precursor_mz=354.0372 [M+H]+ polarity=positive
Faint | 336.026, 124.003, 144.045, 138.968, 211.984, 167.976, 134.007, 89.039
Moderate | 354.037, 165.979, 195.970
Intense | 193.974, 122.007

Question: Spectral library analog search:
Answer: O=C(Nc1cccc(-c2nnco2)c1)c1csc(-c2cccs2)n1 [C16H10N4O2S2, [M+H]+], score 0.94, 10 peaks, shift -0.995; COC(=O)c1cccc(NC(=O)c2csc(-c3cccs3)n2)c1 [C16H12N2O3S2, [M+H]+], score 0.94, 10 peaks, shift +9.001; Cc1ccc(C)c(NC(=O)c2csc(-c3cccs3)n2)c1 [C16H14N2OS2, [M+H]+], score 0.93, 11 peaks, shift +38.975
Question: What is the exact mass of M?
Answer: 353.0293
Question: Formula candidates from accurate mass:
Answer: C17H11N3O2S2 (+1.9 ppm), C16H13ClFNO3S (+3.0 ppm), C19H12ClNO2S (+6.2 ppm); 132 CHNOPSFCl formulas within 10 ppm
Question: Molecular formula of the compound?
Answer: C17H11N3O2S2
Question: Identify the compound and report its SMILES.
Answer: O=C(Nc1cccc(-c2ncco2)c1)c1csc(-c2cccs2)n1
Question: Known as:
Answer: N-[3-(1,3-oxazol-2-yl)phenyl]-2-(thiophen-2-yl)-1,3-thiazole-4-carboxamide
Question: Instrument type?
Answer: Bruker timsTOF Pro 2
Question: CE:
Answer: 20/40/60 eV combined
Question: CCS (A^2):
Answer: 187.3
